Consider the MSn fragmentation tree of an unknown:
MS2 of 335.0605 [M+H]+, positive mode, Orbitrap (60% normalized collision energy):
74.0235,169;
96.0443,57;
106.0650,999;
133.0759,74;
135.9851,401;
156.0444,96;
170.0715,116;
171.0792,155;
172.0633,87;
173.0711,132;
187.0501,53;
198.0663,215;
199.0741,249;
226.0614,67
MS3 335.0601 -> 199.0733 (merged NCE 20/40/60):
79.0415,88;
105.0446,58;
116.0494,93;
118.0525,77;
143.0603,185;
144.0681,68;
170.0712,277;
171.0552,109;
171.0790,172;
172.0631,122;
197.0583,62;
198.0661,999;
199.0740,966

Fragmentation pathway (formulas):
C17H11N4O2S+ -(C6H2NOS)-> C11H9N3O+
Formula:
C17H10N4O2S
Predicted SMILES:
N#Cc1ccsc1C(=O)Nc1ccc2nc(-c3ccco3)[nH]c2c1
